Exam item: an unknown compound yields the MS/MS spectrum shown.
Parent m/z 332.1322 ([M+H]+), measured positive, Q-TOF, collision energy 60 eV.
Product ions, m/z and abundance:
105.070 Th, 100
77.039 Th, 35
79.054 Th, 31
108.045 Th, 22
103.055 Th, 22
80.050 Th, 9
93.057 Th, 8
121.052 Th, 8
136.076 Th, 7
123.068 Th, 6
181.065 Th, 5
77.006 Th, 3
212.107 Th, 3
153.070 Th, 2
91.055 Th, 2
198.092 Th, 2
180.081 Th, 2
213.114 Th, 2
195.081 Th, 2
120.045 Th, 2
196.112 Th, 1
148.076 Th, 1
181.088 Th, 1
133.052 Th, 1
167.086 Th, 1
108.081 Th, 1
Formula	C18H21NO3S
Smiles	COc1ccccc1NC(=O)C(C)S(=O)Cc1cccc(C)c1
